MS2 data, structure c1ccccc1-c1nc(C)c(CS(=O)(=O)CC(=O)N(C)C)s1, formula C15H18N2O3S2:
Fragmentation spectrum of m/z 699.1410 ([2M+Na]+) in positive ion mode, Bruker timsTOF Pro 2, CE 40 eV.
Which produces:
- high (above 30% of base peak): 188.053
- mid (5-30%): 361.065, 297.104, 190.050, 174.021, 110.058
- low (below 5%): 210.035
